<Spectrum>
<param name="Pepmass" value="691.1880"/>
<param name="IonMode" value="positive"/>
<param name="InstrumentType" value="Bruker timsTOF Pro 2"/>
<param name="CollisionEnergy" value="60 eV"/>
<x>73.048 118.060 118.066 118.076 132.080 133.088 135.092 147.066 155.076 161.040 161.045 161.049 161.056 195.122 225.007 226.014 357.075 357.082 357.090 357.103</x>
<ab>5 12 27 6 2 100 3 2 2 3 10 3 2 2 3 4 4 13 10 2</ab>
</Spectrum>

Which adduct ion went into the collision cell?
[2M+Na]+
MolecularFormula:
C16H18N2O4S
Assigned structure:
COC(=O)c1cc(S(=O)(=O)N2c3ccccc3CC2C)cn1C
